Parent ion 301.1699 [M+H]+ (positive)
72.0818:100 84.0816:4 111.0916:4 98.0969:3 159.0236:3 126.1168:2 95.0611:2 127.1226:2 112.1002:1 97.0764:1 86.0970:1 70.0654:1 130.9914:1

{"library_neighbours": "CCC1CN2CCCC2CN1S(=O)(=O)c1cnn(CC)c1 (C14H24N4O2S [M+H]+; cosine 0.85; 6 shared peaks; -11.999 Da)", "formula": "C13H24N4O2S", "precursor_ion": "C13H25N4O2S+", "rdbe": "4", "smiles": "CCN1CC(C)N(S(=O)(=O)c2cnn(CC)c2)C(C)C1", "instrument": "Bruker timsTOF Pro 2", "collision_energy": "60 eV", "ccs": "170.3"}
